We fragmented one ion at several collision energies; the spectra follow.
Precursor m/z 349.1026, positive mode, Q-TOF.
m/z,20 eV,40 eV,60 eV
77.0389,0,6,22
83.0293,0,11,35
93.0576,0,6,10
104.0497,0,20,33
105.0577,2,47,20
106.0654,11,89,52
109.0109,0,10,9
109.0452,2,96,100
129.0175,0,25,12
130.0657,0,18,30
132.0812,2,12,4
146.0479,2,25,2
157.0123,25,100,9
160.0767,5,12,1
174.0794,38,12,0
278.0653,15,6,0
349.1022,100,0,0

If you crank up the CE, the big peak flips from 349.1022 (C17H18FN2O3S+) to 109.0452 (C7H6F+).
How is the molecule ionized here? [M+H]+
What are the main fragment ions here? 157.0123 C7H6FOS+, 146.0479 C8H6N2O+, 132.0812 C9H10N+, 130.0657 C9H8N+, 129.0175 C6H6FS+, 109.0452 C7H6F+, 109.0109 C6H5S+, 106.0654 C7H8N+
Give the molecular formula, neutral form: C17H17FN2O3S
Translate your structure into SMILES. N1(c2ccccc2)CCC(NS(=O)(=O)c2cc(C)cc(F)c2)C1=O
